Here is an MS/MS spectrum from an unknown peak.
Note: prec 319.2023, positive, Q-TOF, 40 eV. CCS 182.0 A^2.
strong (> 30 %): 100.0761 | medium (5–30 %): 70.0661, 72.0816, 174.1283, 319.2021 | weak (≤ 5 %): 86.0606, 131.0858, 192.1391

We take [M+H]+, so the intact neutral weighs 319.2023 - 1.0073 = 318.1950 Da.
Tolerance 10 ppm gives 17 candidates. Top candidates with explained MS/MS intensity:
C11H26N8OS 0.0 ppm, 89%
C18H26N2O3 +2.1 ppm, 100%
C12H27N6O2P +5.4 ppm, 89%
C11H23FN8O2 +7.0 ppm, 99%
C13H24F2N6O -9.2 ppm, 89%
Candidate C18H26N2O3 preferred (+2.1 ppm, RDBE 7); candidates such as C11H23FN8O2 achieve the same coverage only with more heteroatom kinds.
Explained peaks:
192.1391 C12H18NO+, loss of C6H9NO2
174.1283 C12H16N+, loss of C6H11NO3
100.0761 C5H10NO+, loss of C13H17NO2; methylene-morpholinium
72.0816 C4H10N+, loss of C14H17NO3
70.0661 C4H8N+, loss of C14H19NO3
Fragment-to-structure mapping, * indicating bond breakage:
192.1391 *N1CCC(c2ccccc2CO)CC1
174.1283 *Cc1ccccc1C1CCN(*)CC1
100.0761 *C1CN(C)CCO1
72.0816 *CCN(C)C*
Structure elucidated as CN1CCOC(C(=O)N2CCC(c3ccccc3CO)CC2)C1; its formula is C18H26N2O3.
